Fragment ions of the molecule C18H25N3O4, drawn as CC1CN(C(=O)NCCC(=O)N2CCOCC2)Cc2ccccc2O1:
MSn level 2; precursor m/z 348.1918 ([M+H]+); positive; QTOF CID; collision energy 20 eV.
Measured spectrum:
> 30 % | 164.107 [C10H14NO+],185.092 [C8H13N2O3+],261.124 [C14H17N2O3+]
5–30 % | 190.087 [C11H12NO2+],348.192 [C18H26N3O4+]
≤ 5 % | 88.076 [C4H10NO+],219.113 [C12H15N2O2+]
CCS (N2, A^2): 183.0
